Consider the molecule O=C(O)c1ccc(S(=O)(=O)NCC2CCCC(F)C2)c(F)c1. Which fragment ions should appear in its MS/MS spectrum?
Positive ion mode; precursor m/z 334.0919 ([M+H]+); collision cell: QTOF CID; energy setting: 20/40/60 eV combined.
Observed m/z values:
79.0540 (8, C6H7+), 83.0291 (19, C5H4F+), 93.0149 (7), 95.0861 (100, C7H11+), 121.0080 (4, C7H2FO+), 139.0193 (12, C7H4FO2+), 202.9809 (27, C7H4FO4S+), 220.0064 (18, C10H6NO3S+), 232.0076 (5, C8H7FNO4S+)
